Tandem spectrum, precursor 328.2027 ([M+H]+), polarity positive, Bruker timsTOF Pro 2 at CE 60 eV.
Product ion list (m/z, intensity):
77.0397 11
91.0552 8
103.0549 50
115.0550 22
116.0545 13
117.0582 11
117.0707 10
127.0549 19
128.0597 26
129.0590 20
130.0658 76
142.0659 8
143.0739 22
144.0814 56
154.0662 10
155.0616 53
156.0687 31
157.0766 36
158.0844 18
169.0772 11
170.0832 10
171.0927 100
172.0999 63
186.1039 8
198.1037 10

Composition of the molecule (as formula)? C19H25N3O2
Report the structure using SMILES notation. CCOC1(C(=O)NCc2cccc(-c3cnn(C)c3)c2)CCCC1
Best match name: 1-ethoxy-N-{[3-(1-methyl-1H-pyrazol-4-yl)phenyl]methyl}cyclopentane-1-carboxamide
